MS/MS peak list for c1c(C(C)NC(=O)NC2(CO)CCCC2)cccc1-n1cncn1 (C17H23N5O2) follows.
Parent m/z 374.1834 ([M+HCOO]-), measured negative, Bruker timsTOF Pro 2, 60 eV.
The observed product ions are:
strong (>30%): 143.062 144.057 160.088
medium (5-30%): 68.024 140.070 186.065
weak (<5%): 81.030 188.102
CCS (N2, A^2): 190.4
